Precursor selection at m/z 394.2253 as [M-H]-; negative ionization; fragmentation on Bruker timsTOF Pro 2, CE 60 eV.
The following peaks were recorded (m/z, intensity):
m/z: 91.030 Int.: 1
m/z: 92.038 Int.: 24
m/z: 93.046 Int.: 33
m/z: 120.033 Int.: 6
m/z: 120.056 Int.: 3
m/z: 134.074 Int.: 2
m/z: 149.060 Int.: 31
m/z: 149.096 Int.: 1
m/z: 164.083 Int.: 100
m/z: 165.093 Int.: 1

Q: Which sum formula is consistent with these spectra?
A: C22H29N5O2
Q: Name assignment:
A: 4-({[(1-benzylpiperidin-3-yl)methyl]carbamoyl}amino)-N,N-dimethylpyridine-2-carboxamide
Q: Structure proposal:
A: CN(C)C(=O)c1cc(NC(=O)NCC2CCCN(Cc3ccccc3)C2)ccn1
